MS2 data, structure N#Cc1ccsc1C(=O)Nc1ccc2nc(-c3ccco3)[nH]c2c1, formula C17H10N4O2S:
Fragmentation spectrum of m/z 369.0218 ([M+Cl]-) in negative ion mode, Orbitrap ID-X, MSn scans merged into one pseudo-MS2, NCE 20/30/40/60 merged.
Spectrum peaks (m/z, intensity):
strong (>30%): 107.9912 224.0459 333.0446
medium (5-30%): 81.9758 196.0514
